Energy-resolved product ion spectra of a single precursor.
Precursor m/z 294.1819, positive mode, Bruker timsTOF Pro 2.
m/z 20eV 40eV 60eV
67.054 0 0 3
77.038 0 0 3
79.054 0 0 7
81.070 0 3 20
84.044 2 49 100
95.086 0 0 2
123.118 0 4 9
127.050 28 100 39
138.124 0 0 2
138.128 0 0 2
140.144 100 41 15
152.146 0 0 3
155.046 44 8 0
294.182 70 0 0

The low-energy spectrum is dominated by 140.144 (C9H18N+), the high-energy spectrum by 84.044 (C4H6NO+).
Adduct	[M+H]+
Formula	C15H23N3O3
Smiles	CC1(C)CN(C(=O)CN2CCC(=O)NC2=O)C2CCCC21
Name	rac-1-{2-[(3aR,6aR)-3,3-dimethyl-octahydrocyclopenta[b]pyrrol-1-yl]-2-oxoethyl}-1,3-diazinane-2,4-dione
